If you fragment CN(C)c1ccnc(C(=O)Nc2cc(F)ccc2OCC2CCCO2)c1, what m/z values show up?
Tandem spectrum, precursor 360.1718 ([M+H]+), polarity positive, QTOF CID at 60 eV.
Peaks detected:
Tall [> 30 %]: 106.0529 [C6H6N2+] 121.0764 [C7H9N2+]. Medium [5–30 %]: 79.0419 [C5H5N+] 80.0496 [C5H6N+] 81.0574 92.0497 [C6H6N+] 93.0575 94.0652 95.0605 [C5H7N2+] 104.0497 [C7H6N+] 105.0454 242.0724 [C13H9FN3O+] 258.1041 [C14H13FN3O+]. Short [≤ 5 %]: 77.0387 [C6H5+] 78.0337 [C5H4N+] 119.0605 [C7H7N2+].
